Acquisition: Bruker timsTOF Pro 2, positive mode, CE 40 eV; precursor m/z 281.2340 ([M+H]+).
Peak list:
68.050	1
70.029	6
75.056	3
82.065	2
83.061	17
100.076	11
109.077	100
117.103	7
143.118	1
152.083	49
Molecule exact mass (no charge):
280.2263
Precursor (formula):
C15H29N4O+
Interpreted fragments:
152.083 C7H10N3O+, 117.103 C5H13N2O+, 109.077 C6H9N2+, 100.076 C5H10NO+, 83.061 C4H7N2+, 75.056 C2H7N2O+, 70.029 C3H4NO+
Assign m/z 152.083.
C7H10N3O+
Which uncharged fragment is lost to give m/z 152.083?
C8H19N
What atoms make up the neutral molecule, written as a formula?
C15H28N4O
Note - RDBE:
4
Annotated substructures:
urea; pyrazole
Which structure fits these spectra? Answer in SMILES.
Cc1nn(C(C)(C)C)cc1C(C)NC(=O)N(C)C(C)C
